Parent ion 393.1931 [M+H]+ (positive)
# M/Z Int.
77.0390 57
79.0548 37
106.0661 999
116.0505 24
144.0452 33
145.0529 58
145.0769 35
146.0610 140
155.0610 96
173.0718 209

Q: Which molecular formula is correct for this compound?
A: C22H24N4O3
Q: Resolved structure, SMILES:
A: Cn1nc(CC(=O)Nc2ccc(CN3CCOCC3)cc2)c2ccccc2c1=O
Q: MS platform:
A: Bruker timsTOF Pro 2
Q: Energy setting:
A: 60 eV
Q: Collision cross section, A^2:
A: 181.5
